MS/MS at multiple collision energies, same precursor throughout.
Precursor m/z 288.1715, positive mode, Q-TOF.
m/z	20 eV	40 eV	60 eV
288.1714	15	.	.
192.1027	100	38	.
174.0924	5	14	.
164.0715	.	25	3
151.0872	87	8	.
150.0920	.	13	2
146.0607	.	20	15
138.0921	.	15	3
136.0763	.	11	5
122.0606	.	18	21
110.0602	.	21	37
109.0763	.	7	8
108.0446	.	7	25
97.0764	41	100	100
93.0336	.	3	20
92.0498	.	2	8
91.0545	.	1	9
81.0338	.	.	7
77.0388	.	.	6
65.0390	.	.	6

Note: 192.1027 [C11H14NO2+] is the top peak at low CE, replaced by 97.0764 [C5H9N2+] once the energy is high.
Precursor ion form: [M+H]+
Write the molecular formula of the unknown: C16H21N3O2
Propose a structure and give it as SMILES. CCOc1ccc(NC(=O)CCn2nc(C)cc2C)cc1
Which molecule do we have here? 3-(3,5-dimethyl-1H-pyrazol-1-yl)-N-(4-ethoxyphenyl)propanamide
